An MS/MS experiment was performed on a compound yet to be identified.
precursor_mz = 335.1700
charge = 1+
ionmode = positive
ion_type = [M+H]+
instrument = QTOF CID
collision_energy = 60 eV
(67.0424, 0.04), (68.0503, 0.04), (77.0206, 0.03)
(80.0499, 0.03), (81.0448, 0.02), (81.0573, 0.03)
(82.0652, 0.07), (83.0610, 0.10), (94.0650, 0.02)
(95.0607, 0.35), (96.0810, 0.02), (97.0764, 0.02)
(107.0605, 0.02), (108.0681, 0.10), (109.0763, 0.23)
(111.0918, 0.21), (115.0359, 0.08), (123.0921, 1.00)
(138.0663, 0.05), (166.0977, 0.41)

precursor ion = C14H22F3N4O2+
formula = C14H21F3N4O2
smiles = CCc1nn(C)cc1CNC(=O)N1CCC(O)(C(F)(F)F)CC1
